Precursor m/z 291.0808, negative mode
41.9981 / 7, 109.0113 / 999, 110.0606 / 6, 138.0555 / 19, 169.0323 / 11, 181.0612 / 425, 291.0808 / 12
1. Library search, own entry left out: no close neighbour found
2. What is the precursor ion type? [M-H]-
3. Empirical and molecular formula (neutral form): C14H16N2O3S
4. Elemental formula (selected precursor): C14H15N2O3S-
5. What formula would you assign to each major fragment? 181.0612 C8H9N2O3-; 109.0113 C6H5S-
6. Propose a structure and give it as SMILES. c1ccccc1SCCC(=O)NC1CCC(=O)NC1=O
7. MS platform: Orbitrap ID-X
8. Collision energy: 20% (normalized)
